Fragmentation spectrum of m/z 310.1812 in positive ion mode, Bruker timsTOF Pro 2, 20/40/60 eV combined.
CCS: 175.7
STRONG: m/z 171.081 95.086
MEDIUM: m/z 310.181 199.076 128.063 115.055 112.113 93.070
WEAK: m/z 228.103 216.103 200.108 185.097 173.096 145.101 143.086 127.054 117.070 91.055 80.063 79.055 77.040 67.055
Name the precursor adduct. [M+H]+
Propose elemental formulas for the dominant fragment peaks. 199.076 C13H11O2+, 171.081 C12H11O+, 112.113 C7H14N+, 95.086 C7H11+, 93.070 C7H9+
Proposed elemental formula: C20H23NO2
What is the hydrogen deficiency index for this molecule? 10
Moieties: amide; benzene ring; furan
What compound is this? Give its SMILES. O=C(Cc1coc2cc3c(cc12)CCC3)NC(C1CC1)C1CC1
